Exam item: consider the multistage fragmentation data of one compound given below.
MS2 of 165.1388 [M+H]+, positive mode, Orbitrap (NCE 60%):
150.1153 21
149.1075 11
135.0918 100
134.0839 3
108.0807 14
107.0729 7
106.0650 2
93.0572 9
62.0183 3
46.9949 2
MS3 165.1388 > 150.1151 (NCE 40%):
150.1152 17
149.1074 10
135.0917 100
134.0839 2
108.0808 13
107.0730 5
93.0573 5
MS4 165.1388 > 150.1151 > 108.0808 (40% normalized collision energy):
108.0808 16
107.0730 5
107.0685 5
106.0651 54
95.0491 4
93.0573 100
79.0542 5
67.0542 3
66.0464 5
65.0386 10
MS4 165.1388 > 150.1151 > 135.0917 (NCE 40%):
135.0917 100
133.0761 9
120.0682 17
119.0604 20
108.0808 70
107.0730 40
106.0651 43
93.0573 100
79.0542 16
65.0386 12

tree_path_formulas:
C10H17N2+ -(CH3)-> C9H14N2+ -(C2H4N)-> C7H10N+
C10H17N2+ -(CH3)-> C9H14N2+ -(CH3)-> C8H11N2+
Formula: C10H16N2
Class: Amines
Smiles: CN(C)c1ccc(N(C)C)cc1
